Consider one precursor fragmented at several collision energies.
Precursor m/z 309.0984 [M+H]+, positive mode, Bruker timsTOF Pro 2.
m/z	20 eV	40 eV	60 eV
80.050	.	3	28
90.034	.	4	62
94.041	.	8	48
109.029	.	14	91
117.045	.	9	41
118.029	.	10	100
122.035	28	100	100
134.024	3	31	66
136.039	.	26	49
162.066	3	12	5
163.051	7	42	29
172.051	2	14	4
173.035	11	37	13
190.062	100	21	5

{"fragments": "190.062 C9H8N3O2+; 173.035 C9H5N2O2+; 172.051 C9H6N3O+; 162.066 C8H8N3O+; 118.029 C7H4NO+; 109.029 C6H5O2+; 94.041 C4H4N3+; 90.034 C6H4N+", "formula": "C16H12N4O3", "smiles": "N#Cc1cccc(OCc2ccoc2C(=O)Nc2cn[nH]c2)c1"}
